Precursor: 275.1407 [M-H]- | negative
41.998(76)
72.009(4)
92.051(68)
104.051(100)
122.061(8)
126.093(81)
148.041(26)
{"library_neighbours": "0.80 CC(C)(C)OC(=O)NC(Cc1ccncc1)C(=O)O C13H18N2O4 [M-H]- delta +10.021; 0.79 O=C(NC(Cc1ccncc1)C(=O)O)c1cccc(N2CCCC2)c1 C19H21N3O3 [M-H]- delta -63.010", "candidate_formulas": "C8H20N8OS (-0.4 ppm), C12H21FN2O4 (-2.0 ppm), C15H20N2O3 (+2.1 ppm); 6 CHNOPSFCl formulas within 5 ppm", "formula": "C15H20N2O3", "precursor_ion": "C15H19N2O3-", "fragments": "148.041 C8H6NO2-, 126.093 C7H12NO-, 104.051 C7H6N-, 92.051 C6H6N-, 41.998 CNO-", "groups": "carboxylic acid, amide, pyridine", "smiles": "O=C(NC(Cc1ccccn1)C(=O)O)C1CCCCC1", "instrument": "Orbitrap ID-X", "collision_energy": "60% (normalized)"}
